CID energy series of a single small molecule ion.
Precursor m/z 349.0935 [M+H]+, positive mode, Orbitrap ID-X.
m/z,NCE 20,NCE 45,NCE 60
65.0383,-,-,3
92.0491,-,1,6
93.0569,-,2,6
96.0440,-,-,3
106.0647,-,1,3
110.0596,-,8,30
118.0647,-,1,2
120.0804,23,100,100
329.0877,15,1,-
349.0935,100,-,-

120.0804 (C8H10N+) becomes the base peak at high energy, while 349.0935 (C13H16F3N4O2S+) holds that role at low energy.
- Which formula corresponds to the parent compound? C13H15F3N4O2S
- Structure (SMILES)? Cn1nc(C(F)(F)F)cc1S(=O)(=O)NCCCc1ccccn1
